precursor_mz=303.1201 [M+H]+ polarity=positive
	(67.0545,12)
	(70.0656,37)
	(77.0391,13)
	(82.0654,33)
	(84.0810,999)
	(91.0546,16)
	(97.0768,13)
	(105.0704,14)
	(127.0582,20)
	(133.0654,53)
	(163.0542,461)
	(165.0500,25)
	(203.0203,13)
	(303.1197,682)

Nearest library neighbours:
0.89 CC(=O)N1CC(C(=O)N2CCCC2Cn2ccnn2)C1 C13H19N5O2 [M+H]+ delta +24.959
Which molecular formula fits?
C13H22N2O2S2
Structure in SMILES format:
CC(C)(C)c1ccc(S(=O)(=O)NC2CCCNC2)s1
Instrument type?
Bruker timsTOF Pro 2
Energy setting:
20/40/60 eV combined
CCS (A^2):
176.0
